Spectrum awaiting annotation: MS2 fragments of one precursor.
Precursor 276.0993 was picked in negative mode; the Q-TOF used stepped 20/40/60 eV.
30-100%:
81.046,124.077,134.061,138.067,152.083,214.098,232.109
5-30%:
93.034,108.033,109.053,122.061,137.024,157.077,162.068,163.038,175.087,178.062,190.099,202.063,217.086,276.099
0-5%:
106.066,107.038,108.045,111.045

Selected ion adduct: [M-H]-. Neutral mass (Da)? 277.1063. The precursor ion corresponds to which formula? C13H14N3O4-. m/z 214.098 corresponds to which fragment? C12H12N3O-. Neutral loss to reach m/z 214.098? CH2O3. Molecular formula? C13H15N3O4. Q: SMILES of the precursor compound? Cc1cc(C(=O)N(C)Cc2cc(C(=O)O)c(C)o2)n[nH]1. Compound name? 2-methyl-5-{[N-methyl-1-(5-methyl-1H-pyrazol-3-yl)formamido]methyl}furan-3-carboxylic acid.
